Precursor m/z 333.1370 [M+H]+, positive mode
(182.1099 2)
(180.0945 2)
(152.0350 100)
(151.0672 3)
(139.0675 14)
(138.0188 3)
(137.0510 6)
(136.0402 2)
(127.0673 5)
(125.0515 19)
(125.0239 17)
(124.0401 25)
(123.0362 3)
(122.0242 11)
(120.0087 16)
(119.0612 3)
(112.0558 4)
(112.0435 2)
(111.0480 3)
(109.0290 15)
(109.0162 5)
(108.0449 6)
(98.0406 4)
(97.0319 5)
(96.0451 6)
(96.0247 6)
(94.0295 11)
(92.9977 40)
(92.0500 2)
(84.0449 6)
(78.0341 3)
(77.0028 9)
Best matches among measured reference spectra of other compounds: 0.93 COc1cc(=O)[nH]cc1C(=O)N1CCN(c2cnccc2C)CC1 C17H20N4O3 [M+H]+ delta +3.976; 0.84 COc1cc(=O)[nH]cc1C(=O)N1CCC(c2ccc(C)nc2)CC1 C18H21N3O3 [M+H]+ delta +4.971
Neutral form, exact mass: 332.1285
Possible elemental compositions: C16H17FN4O3 (+3.8 ppm), C11H18ClFN8O (+6.4 ppm), C13H19ClF2N6 (-9.2 ppm); 66 CHNOPSFCl formulas within 10 ppm
What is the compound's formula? C16H17FN4O3
Top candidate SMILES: C(=O)(c1c[nH]c(=O)cc1OC)N1CCN(c2cncc(F)c2)CC1
Instrument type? Bruker timsTOF Pro 2
CE: 60 eV
